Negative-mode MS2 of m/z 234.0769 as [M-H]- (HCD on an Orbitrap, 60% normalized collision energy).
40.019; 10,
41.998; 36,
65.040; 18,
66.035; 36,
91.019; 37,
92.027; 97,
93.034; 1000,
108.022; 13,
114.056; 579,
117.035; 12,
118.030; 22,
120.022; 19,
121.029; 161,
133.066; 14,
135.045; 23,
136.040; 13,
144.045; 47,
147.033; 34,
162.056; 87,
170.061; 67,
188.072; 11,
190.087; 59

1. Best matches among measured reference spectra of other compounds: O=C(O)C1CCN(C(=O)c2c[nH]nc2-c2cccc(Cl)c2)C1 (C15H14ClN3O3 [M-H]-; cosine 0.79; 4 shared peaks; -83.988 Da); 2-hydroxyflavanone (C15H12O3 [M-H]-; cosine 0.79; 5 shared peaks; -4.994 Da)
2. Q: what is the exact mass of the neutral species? 235.0845
3. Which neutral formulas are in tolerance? C10H15F2NOS (-0.3 ppm), C12H13NO4 (-1.2 ppm), C7H14ClN5O2 (+2.4 ppm), C7H13F4NO3 (+4.3 ppm), C13H14FNS (+4.6 ppm); 6 CHNOPSFCl formulas within 5 ppm
4. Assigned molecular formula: C12H13NO4
5. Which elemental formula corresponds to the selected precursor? C12H12NO4-
6. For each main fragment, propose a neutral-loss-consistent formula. 190.087 C11H12NO2-, 170.061 C11H8NO-, 162.056 C9H8NO2-, 144.045 C9H6NO-, 121.029 C7H5O2-, 114.056 C5H8NO2-, 93.034 C6H5O-, 92.027 C6H4O-
7. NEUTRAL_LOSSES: CO2 (carbon dioxide) to 190.087
8. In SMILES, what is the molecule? O=C(O)C1CCCN1C(=O)c1ccccc1O
